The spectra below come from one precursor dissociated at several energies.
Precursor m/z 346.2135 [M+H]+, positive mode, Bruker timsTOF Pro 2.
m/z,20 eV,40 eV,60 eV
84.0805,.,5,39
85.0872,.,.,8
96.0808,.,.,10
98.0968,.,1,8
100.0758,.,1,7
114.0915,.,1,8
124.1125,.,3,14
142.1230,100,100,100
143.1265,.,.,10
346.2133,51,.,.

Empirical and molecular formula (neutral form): C19H27N3O3
Which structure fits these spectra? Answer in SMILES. CC1CN(C(C)C(=O)Nc2ccccc2N2CCCC2=O)CC(C)O1
